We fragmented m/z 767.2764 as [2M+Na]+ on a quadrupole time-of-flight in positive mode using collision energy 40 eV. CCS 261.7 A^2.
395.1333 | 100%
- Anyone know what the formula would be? C18H20N4O5
